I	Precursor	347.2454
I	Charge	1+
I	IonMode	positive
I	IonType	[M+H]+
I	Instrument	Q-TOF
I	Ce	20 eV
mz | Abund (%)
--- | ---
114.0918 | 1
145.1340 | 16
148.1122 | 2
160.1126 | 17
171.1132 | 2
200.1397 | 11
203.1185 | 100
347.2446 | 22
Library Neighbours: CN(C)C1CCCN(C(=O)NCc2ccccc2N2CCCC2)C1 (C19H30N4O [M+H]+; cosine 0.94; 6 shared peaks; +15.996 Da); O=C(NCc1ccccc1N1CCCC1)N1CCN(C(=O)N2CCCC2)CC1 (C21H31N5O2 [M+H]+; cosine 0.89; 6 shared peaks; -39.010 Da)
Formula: C19H30N4O2
Fragments: 203.1185 C12H15N2O+, 200.1397 C9H18N3O2+, 160.1126 C11H14N+, 145.1340 C7H17N2O+
Rdbe: 7
Groups: tertiary amine; aniline nitrogen; urea; benzene ring; morpholine; pyrrolidine
Smiles: CN(CCN1CCOCC1)C(=O)NCc1ccccc1N1CCCC1
